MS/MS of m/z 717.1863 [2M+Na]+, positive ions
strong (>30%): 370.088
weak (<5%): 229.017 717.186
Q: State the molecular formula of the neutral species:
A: C21H17NO2S
Q: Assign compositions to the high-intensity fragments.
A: 370.088 C21H17NNaO2S+
Q: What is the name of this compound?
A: 3-{[(naphthalen-1-yl)methanesulfinyl]methyl}-5-phenyl-1,2-oxazole
Q: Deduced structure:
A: O=S(Cc1cc(-c2ccccc2)on1)Cc1cccc2ccccc12
Q: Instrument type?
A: Bruker timsTOF Pro 2
Q: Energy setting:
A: 20 eV
Q: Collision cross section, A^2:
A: 260.6
